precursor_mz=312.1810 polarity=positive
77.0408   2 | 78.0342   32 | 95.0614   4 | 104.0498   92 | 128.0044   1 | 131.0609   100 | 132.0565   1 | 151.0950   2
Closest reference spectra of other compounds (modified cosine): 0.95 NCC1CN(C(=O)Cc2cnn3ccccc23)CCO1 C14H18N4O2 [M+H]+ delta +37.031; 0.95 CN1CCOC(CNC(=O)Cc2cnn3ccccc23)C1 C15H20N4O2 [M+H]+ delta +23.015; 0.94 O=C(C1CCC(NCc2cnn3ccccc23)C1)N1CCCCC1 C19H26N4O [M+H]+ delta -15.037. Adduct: [M+H]+. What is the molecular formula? C17H21N5O. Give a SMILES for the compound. CCn1ccnc1C1OCCC1NCc1cnn2ccccc12. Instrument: Bruker timsTOF Pro 2. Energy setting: 60 eV. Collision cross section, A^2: 171.2.
